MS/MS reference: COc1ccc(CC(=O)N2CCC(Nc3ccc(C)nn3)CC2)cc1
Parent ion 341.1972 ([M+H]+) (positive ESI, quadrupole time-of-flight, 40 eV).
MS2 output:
82.065|0.06
84.081|0.48
91.054|0.02
110.072|0.54
112.087|0.03
121.065|1.00
148.088|0.02
150.091|0.04
176.119|0.09
193.145|0.15
341.196|0.03
Ion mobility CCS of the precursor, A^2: 172.4
